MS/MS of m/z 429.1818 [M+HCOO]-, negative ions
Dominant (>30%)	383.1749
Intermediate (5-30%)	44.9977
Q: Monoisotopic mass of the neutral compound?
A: 384.1838
Q: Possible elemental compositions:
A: C25H24N2O2 (-0.5 ppm), C20H27F3N2S (-2.9 ppm), C15H33N2O5PS (-3.1 ppm), C11H29N8O3PS (+3.9 ppm); 40 CHNOPSFCl formulas within 5 ppm
Q: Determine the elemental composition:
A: C25H24N2O2
Q: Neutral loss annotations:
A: CH2O2 (formic acid from the adduct) to 383.1749
Q: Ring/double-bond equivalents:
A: 15
Q: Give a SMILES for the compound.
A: O=C(CNC(=O)c1ccc(-c2ccccc2)cc1)NC1CCCc2ccccc21
Q: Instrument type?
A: Orbitrap ID-X
Q: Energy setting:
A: NCE 15%
